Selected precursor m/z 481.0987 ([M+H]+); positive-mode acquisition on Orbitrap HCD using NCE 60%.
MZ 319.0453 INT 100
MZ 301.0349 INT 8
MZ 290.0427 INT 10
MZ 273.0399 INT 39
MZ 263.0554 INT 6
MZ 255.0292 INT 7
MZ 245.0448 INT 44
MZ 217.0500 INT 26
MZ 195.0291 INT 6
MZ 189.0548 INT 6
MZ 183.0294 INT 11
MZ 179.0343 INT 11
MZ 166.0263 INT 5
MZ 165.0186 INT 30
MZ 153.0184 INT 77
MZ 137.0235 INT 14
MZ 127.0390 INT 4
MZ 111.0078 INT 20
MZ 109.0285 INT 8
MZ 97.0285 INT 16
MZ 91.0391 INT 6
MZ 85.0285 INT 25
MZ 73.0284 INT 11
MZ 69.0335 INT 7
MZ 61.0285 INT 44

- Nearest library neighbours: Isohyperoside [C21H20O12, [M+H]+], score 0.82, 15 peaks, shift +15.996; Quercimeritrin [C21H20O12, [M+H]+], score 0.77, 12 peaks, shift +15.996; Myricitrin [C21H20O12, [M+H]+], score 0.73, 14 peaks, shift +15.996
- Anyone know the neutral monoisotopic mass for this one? 480.0904
- Candidate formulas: C17H20Cl2F6N4O (-0.9 ppm), C27H12N8S (+1.8 ppm), C21H20O13 (+2.2 ppm), C17H17ClF4N6O4 (-4.5 ppm); 245 CHNOPSFCl formulas within 5 ppm
- Formula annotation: C21H20O13
- Is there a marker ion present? 153.0184 = flavonoid A-ring RDA ion (1,3A+)
- Ontology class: Flavonoid glycosides
- Can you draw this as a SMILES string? c1(=O)c(OC2OC(CO)C(O)C(O)C2O)c(-c2cc(O)c(O)c(O)c2)oc2cc(O)cc(O)c12
- Known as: myricetin-3-O-hexoside
- Occurs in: Betula pubescens, Betula pendula, Vitis vinifera and others
